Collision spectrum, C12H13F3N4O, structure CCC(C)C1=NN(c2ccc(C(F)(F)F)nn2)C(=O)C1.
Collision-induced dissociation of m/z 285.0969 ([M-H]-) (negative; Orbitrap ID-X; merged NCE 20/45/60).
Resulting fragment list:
285.0968; 100 "C12H12F3N4O-",
162.0279; 14 "C5H3F3N3-",
237.0840; 13,
255.0494; 8 "C10H6F3N4O-",
217.0778; 5,
94.0094; 5,
207.0369; 5,
197.0714; 4,
208.0448; 2
